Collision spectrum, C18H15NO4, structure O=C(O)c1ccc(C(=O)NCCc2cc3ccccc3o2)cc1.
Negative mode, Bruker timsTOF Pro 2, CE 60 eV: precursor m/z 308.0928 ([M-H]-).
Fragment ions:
strong (>30%): 130.0427 [C9H6O-] 131.0505 [C9H7O-]
medium (5-30%): 103.0548 [C8H7-]
weak (<5%): 192.0815
